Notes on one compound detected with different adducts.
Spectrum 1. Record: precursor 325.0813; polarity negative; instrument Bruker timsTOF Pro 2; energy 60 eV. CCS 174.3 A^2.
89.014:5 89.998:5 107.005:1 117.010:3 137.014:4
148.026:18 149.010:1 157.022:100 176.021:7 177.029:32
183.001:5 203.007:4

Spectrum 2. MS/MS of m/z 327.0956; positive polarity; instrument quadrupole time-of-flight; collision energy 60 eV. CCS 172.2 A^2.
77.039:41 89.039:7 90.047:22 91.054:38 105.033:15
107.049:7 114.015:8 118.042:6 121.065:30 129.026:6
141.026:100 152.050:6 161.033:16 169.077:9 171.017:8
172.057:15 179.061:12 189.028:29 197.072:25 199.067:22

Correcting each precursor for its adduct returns 326.0886 from 325.0813 as [M-H]-; 326.0883 from 327.0956 as [M+H]+.
formula: C15H13F3N2O3
fragments: from the [M+H]+ precursor, 189.028 C7H4F3N2O+; 141.026 C6H3F2N2+; 121.065 C8H9O+; 91.054 C7H7+; 77.039 C6H5+
smiles: COC(C(=O)Nc1cc(C(F)(F)F)c[nH]c1=O)c1ccccc1
